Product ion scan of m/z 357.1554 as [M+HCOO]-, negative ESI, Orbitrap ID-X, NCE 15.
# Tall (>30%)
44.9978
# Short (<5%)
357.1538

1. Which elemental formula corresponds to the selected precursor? C17H25O8-
2. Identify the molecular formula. C16H24O6
3. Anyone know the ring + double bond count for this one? 5
4. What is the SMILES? CC1CCC(O)C=CC(=O)OC(C)CCC(O)C=CC(=O)O1
5. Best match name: Pyrenophorol
